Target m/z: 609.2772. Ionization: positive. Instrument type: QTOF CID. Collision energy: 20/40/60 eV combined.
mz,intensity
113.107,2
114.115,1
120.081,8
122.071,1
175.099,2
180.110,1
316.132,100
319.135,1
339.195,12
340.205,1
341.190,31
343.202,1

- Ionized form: [2M+Na]+
- Neutral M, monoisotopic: 293.1427
- Parent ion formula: C32H40F2N2NaO6+
- Composition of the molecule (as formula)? C16H20FNO3
- Sum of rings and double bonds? 7
- Elucidated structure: N1(C(=O)COc2cccc(F)c2)CCC2(CCOCC2)C1
